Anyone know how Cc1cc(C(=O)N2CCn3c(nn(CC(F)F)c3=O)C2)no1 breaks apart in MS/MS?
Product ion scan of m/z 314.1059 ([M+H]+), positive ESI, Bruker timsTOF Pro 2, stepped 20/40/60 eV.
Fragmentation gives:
110.024 898
119.042 33
153.066 68
162.048 87
176.064 45
203.074 58
211.063 35
229.090 55
231.069 195
271.100 64
272.099 50
314.106 999
CCS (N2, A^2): 168.9
